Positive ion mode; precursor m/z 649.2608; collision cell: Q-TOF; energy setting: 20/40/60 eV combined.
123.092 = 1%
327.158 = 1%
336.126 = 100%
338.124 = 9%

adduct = [2M+Na]+
formula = C16H19N5S
smiles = Cc1cc(C)n(CCSc2nnc(-c3ccccc3)n2C)n1
